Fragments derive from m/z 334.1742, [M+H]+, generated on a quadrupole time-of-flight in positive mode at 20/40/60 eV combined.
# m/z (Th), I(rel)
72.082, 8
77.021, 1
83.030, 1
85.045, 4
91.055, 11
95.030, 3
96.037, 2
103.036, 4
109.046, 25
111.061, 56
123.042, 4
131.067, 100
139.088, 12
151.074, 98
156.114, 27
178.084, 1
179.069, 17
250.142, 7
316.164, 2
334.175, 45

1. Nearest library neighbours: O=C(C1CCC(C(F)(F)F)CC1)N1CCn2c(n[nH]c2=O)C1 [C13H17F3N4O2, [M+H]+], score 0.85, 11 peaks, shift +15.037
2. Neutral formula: C15H22F3N3O2
3. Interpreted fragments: 179.069 C8H10F3O+, 156.114 C7H14N3O+, 151.074 C7H10F3+, 131.067 C7H9F2+, 72.082 C4H10N+
4. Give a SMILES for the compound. Cc1noc(C(NC(=O)C2CCCC(C(F)(F)F)C2)C(C)C)n1
